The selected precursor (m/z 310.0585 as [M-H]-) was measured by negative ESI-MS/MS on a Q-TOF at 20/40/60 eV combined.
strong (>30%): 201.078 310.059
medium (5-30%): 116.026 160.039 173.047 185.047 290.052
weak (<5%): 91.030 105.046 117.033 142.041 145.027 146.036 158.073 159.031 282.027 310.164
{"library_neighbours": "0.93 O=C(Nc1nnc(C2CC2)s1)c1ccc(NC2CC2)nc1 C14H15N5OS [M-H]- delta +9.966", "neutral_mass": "311.0652", "formula": "C12H11F2N5OS", "fragments": "290.052 C12H9FN5OS-; 282.027 C10H6F2N5OS-", "rdbe": "9", "smiles": "O=C(Nc1nnc(C(F)F)s1)c1ccc(NC2CC2)nc1"}
